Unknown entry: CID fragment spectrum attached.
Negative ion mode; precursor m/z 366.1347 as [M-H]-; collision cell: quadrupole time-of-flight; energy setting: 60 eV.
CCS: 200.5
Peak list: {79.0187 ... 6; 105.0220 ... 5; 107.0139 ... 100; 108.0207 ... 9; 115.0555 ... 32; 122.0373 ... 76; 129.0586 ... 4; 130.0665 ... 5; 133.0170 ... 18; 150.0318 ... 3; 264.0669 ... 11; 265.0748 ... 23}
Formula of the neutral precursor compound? C21H21NO5. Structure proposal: C=CCOc1ccc(C(=O)NC2(C(=O)O)Cc3ccccc3C2)cc1OC. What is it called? 2-[3-methoxy-4-(prop-2-en-1-yloxy)benzamido]-2,3-dihydro-1H-indene-2-carboxylic acid.
